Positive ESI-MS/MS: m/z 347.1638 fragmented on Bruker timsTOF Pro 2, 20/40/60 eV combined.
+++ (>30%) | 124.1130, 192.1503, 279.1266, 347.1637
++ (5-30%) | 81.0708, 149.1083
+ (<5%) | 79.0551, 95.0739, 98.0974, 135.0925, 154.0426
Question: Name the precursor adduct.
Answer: [M+H]+
Question: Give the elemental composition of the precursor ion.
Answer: C18H24ClN4O+
Question: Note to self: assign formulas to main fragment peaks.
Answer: 279.1266 C15H20ClN2O+; 192.1503 C11H18N3+; 154.0426 C8H9ClN+; 124.1130 C8H14N+; 98.0974 C6H12N+; 81.0708 C6H9+; 79.0551 C6H7+
Question: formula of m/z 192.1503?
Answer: C11H18N3+
Question: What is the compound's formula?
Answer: C18H23ClN4O
Question: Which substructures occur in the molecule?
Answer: amide, tertiary amine, benzene ring, piperidine, pyrazole, aryl chloride
Question: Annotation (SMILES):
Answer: CC(C(=O)Nc1ccccc1Cl)N1CCC(Cn2cccn2)CC1
Question: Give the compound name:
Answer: N-(2-chlorophenyl)-2-{4-[(1H-pyrazol-1-yl)methyl]piperidin-1-yl}propanamide
